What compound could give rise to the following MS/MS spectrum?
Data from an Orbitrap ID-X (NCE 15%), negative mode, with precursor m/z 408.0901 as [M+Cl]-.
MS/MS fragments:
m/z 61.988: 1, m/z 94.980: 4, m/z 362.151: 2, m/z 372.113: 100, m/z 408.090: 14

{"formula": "C17H19N5O3S", "smiles": "Cn1cnc(S(=O)(=O)N2CCC(C(=O)Nc3cccc(C#N)c3)CC2)c1", "name": "N-(3-cyanophenyl)-1-[(1-methyl-1H-imidazol-4-yl)sulfonyl]piperidine-4-carboxamide"}
